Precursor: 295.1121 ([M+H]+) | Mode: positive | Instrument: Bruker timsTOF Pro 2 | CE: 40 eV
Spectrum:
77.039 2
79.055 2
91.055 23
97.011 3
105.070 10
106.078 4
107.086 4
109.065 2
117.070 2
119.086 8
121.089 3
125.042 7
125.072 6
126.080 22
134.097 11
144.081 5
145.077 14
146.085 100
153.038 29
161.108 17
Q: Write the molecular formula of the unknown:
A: C14H18N2O3S
Q: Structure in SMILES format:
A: CCCc1nc(CS(=O)(=O)c2ccc(C)c(C)c2)no1
